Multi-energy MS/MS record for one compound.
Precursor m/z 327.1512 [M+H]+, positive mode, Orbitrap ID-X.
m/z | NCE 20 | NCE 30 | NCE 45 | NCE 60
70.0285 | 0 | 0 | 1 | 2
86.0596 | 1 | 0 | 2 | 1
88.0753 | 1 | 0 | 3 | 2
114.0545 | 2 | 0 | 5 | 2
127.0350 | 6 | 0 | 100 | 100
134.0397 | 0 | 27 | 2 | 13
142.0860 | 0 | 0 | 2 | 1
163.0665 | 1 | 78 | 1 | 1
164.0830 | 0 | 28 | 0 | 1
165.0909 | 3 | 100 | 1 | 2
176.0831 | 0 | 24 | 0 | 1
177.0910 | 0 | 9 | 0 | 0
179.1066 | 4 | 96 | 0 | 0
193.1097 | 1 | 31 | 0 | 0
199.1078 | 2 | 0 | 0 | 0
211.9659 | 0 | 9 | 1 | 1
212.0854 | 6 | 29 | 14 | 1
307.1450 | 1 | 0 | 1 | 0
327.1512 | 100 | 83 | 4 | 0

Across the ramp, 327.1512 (C16H21F2N2O3+) is the base peak at the low end and 127.0350 (C7H5F2+) at the high end.
fragments: 134.0397 C8H5FN+; 127.0350 C7H5F2+
formula: C16H20F2N2O3
smiles: O=C(C1CN(Cc2ccc(F)c(F)c2)CCO1)N1CCOCC1
